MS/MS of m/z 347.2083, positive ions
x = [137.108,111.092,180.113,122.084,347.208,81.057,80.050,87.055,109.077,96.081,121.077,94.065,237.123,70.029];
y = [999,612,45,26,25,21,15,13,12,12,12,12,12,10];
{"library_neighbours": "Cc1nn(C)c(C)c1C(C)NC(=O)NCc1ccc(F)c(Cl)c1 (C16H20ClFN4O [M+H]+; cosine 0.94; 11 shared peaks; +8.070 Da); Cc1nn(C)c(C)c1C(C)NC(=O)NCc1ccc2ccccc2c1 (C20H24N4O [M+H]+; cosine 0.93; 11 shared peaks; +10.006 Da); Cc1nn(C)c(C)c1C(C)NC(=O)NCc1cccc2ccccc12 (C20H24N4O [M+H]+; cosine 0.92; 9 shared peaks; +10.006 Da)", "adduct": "[M+H]+", "formula": "C18H26N4O3", "smiles": "N(CCOc1cccc(OC)c1)C(=O)NC(C)c1c(C)nn(C)c1C", "instrument": "Bruker timsTOF Pro 2", "collision_energy": "stepped 20/40/60 eV", "ccs": "173.3"}
